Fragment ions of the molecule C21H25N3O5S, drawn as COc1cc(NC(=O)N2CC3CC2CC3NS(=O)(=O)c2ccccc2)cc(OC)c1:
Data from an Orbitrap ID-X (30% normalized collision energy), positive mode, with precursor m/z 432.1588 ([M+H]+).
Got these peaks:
79.054/23 = C6H7+
96.081/7 = C6H10N+
122.060/13 = C7H8NO+
137.071/4 = C7H9N2O+
138.079/5 = C7H10N2O+
141.000/9 = C6H5O2S+
153.066/8 = C7H9N2O2+
158.027/11 = C6H8NO2S+
180.066/17 = C9H10NO3+
236.074/5 = C12H14NO2S+
253.101/100 = C12H17N2O2S+
279.080/33
